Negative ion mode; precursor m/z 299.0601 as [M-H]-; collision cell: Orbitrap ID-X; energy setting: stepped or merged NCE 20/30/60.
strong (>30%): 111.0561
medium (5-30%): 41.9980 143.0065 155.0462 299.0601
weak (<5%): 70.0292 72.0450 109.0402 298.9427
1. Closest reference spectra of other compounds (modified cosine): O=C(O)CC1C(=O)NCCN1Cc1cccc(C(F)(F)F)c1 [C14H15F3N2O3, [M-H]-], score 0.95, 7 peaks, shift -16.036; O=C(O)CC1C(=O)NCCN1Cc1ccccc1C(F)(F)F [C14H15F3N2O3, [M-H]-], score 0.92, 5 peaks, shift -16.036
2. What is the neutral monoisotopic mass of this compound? 300.0677
3. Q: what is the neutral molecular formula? C13H14ClFN2O3
4. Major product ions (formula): 155.0462 C6H7N2O3-; 143.0065 C7H5ClF-; 111.0561 C5H7N2O-; 109.0402 C5H5N2O-; 41.9980 CNO-
5. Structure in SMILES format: Clc1cc(F)ccc1CN1CCNC(=O)C1CC(=O)O
